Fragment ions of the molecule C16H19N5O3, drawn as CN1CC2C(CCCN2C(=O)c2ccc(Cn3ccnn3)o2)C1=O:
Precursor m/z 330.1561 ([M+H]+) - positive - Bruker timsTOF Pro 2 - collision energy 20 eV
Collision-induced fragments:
strong (>30%): 261.1240
medium (5-30%): 233.1294 216.1025 81.0338
weak (<5%): 179.0824
CCS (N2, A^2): 170.4
